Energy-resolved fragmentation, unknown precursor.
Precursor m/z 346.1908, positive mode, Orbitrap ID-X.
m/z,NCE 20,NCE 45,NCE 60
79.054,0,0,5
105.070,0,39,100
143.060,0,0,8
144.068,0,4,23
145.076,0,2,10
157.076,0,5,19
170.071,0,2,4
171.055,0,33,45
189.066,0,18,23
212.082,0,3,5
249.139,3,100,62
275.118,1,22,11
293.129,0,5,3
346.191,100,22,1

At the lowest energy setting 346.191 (C22H24N3O+) is the base peak; at the highest, 105.070 (C8H9+) is.
1. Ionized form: [M+H]+
2. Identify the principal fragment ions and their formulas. 275.118 C18H15N2O+, 249.139 C17H17N2+, 171.055 C10H7N2O+, 157.076 C10H9N2+, 145.076 C9H9N2+, 144.068 C9H8N2+, 105.070 C8H9+
3. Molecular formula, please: C22H23N3O
4. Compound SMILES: Cc1ccccc1Cn1cc(-c2ccncc2)cc1C(=O)NCC1CC1
5. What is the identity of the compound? N-(CYCLOPROPYLMETHYL)-1-[(2-METHYLPHENYL)METHYL]-4-(PYRIDIN-4-YL)-1H-PYRROLE-2-CARBOXAMIDE
